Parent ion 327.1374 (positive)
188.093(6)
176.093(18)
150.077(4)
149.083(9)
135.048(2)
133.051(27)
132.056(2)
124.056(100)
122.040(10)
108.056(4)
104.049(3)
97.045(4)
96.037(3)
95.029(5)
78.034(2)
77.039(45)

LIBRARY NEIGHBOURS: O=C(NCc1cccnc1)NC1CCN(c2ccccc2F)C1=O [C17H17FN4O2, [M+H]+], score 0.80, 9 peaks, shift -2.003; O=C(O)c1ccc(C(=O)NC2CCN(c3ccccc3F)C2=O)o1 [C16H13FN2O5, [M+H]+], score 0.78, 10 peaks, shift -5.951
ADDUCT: [M+H]+
NEUTRAL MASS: 326.1291
CANDIDATE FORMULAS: C16H15FN6O (+3.0 ppm), C12H23FN2O5S (-3.2 ppm), C13H27O5PS (-4.8 ppm); 53 CHNOPSFCl formulas within 10 ppm
FORMULA: C16H15FN6O
FRAGMENTS: 188.093 C9H10N5+, 176.093 C8H10N5+, 150.077 C6H8N5+, 133.051 C6H5N4+, 124.056 C7H7FN+, 122.040 C7H5FN+, 95.029 C6H4F+, 77.039 C6H5+
DIAGNOSTIC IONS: 77.039 = phenyl
SMILES: Fc1ccccc1N1CCC(Nc2ncnc3c2cnn3C)C1=O
INSTRUMENT: Bruker timsTOF Pro 2
COLLISION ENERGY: 60 eV
CCS: 176.1
